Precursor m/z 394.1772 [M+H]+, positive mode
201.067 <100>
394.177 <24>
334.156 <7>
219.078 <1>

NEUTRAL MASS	393.1689
CANDIDATE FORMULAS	C19H30ClF2NOS (-1.4 ppm), C22H23N3O4 (+2.7 ppm), C11H29ClFN7O3S (-6.6 ppm); 95 CHNOPSFCl formulas within 10 ppm
FORMULA	C22H23N3O4
PRECURSOR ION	C22H24N3O4+
FRAGMENTS	334.156 C20H20N3O2+; 201.067 C11H9N2O2+
SMILES	COC(=O)C(C)(C)c1ccc(NC(=O)c2ccn(-c3cccc(OC)c3)n2)cc1
INSTRUMENT	Bruker timsTOF Pro 2
COLLISION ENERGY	20 eV
CCS	209.3
